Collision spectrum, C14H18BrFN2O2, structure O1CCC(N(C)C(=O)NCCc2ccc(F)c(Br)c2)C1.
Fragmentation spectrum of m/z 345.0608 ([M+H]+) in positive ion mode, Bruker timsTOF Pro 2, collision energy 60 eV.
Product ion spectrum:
weak [<5%]: 102.092 [C5H12NO+]
medium [5-30%]: 74.060 [C3H8NO+]	84.081 [C5H10N+]	96.038 [C6H5F+]	101.039 [C8H5+]	102.047 [C8H6+]	121.046 [C8H6F+]
strong [>30%]: 122.054 [C8H7F+]
CCS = 163.9
